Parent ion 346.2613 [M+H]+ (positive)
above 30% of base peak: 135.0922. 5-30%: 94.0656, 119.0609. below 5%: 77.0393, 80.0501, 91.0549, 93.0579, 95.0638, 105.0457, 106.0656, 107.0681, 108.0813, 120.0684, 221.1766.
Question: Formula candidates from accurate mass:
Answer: C19H31N5O (+3.4 ppm), C16H35N5OS (-6.4 ppm), C18H35NO5 (+7.2 ppm); 8 CHNOPSFCl formulas within 10 ppm
Question: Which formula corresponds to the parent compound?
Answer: C19H31N5O
Question: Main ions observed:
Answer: 135.0922 C8H11N2+, 120.0684 C7H8N2+, 119.0609 C7H7N2+, 108.0813 C7H10N+, 94.0656 C6H8N+
Question: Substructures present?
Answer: tertiary amine; urea; piperazine; pyrazole
Question: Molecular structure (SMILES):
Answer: Cn1ncc(CN2CCN(C(=O)NC3CCCCC3)CC2)c1C1CC1
Question: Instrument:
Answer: Bruker timsTOF Pro 2
Question: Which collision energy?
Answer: stepped 20/40/60 eV
Question: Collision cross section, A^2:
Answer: 189.9
